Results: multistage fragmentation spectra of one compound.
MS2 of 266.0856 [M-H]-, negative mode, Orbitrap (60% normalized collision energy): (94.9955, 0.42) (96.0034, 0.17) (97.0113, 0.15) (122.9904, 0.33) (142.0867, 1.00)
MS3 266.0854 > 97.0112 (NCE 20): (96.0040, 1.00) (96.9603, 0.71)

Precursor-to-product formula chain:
C13H16NO3S- -(C8H11NO3)-> C5H5S-
FORMULA	C13H17NO3S
SMILES	O=C(O)CC1CCN(C(=O)Cc2cccs2)CC1
